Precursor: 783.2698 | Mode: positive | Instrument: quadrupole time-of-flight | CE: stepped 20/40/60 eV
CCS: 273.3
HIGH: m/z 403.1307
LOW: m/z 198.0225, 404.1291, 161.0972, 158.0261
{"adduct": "[2M+Na]+", "neutral_mass": "380.1406", "formula": "C18H24N2O5S", "groups": "carboxylic acid, amide, thioether, benzene ring", "name": "3-[(3-acetyl-1,3-thiazolidin-4-yl)formamido]-2-[(4-ethoxyphenyl)methyl]propanoic acid", "smiles": "CCOc1ccc(CC(CNC(=O)C2CSCN2C(C)=O)C(=O)O)cc1"}
